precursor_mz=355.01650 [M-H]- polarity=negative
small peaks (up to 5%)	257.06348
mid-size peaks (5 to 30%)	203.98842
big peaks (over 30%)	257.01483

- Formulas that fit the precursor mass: C20H11ClF2S (-0.1 ppm), C21H9O4P (-0.2 ppm), C8H12ClF3N2O8 (+1.0 ppm), C14H13ClN2O5S (+1.1 ppm); 82 CHNOPSFCl formulas within 5 ppm
- Assigned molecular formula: C14H13ClN2O5S
- Write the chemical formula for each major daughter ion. 257.01483 C10H10ClN2O2S-; 203.98842 C7H7ClNO2S-
- Give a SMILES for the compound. Cc1cc(Cl)ccc1S(=O)(=O)N1CCc2onc(C(=O)O)c2C1
- Instrument: Orbitrap ID-X
- Energy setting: 20% (normalized)
